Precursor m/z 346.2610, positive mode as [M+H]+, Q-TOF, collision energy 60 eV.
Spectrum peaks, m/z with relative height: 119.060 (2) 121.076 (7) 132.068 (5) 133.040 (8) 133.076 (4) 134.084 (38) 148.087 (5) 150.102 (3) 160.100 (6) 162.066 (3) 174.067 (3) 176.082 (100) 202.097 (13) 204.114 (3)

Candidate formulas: C19H31N5O (+2.5 ppm), C18H36ClN3O (-2.8 ppm), C19H39NS2 (+3.9 ppm), C14H31F4N5 (+6.3 ppm); 8 CHNOPSFCl formulas within 10 ppm. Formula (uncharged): C19H31N5O. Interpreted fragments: 202.097 C11H12N3O+; 176.082 C9H10N3O+; 160.100 C10H12N2+; 148.087 C8H10N3+; 134.084 C8H10N2+; 133.040 C7H5N2O+; 132.068 C8H8N2+; 121.076 C7H9N2+. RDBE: 7. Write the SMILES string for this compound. CCN1CCN(c2cc(CNC(=O)NCCC3CCC3)ccn2)CC1.
